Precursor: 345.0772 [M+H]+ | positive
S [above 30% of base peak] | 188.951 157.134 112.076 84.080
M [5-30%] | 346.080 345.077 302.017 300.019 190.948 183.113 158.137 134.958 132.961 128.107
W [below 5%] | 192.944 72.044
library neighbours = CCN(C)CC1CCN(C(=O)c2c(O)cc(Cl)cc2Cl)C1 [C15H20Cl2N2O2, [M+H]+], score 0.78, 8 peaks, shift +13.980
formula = C15H18Cl2N2O3
smiles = C(=O)(c1c(O)cc(Cl)cc1Cl)N1CCCC(C(=O)N(C)C)C1
instrument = Bruker timsTOF Pro 2
collision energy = stepped 20/40/60 eV
ccs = 173.6
